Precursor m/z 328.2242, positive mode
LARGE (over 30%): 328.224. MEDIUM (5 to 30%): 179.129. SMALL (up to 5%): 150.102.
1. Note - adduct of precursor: [M+H]+
2. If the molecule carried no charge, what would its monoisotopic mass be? 327.2171
3. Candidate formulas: C17H25N7 (-0.7 ppm), C9H29N9O2S (+1.3 ppm), C19H28F3N (-1.4 ppm), C14H31F2N3OS (+4.1 ppm); 8 CHNOPSFCl formulas within 5 ppm
4. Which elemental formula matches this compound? C17H25N7
5. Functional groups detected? piperazine; pyrimidine
6. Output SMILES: c1(C)cc(NCC)nc(N2CCN(c3ncc(CC)cn3)CC2)n1
7. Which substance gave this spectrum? N-Ethyl-2-[4-(5-ethylpyrimidin-2-yl)piperazin-1-yl]-6-methylpyrimidin-4-amine
8. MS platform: Orbitrap ID-X
9. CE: NCE 20%
